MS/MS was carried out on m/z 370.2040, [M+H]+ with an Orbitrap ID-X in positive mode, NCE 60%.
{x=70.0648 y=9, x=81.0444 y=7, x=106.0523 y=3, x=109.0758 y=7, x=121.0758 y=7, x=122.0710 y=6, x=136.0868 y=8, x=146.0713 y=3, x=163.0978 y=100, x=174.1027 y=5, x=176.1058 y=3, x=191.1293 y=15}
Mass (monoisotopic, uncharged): 369.1965
State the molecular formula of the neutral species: C20H24FN5O
Composition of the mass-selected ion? C20H25FN5O+
Which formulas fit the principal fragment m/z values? 191.1293 C10H15N4+, 163.0978 C8H11N4+, 70.0648 C4H8N+
Q: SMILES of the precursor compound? Cc1nc(C(=O)N2CCCc3cc(F)ccc32)nc(N2CCC(N)C2)c1C
